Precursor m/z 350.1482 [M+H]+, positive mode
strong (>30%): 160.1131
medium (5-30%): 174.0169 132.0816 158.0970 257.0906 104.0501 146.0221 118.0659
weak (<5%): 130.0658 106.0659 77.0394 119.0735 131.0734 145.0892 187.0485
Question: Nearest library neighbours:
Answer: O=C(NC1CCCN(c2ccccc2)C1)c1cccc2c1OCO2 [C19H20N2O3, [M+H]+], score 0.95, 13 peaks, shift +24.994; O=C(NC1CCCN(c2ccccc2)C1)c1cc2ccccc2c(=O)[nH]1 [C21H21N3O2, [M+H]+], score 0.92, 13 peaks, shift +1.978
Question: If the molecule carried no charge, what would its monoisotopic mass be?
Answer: 349.1402
Question: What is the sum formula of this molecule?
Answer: C18H18F3N3O
Question: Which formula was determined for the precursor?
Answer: C18H19F3N3O+
Question: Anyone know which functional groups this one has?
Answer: amide; aniline nitrogen; benzene ring; pyridine; piperidine; trifluoromethyl
Question: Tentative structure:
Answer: c1ccccc1N1CCCC(NC(=O)c2ccncc2C(F)(F)F)C1
Question: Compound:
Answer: N-(1-phenylpiperidin-3-yl)-3-(trifluoromethyl)pyridine-4-carboxamide
Question: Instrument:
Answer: Bruker timsTOF Pro 2
Question: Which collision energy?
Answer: 40 eV
Question: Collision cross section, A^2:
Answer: 181.4
